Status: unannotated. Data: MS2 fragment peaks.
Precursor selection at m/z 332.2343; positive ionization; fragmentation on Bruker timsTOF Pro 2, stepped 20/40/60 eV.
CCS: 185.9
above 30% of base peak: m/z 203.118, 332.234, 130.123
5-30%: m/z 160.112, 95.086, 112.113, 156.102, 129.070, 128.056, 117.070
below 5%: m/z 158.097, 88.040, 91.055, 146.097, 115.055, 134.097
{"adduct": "[M+H]+", "formula": "C19H29N3O2", "smiles": "CC1CC(CO)CN(C(=O)NC2CCN(C)C2c2ccccc2)C1"}
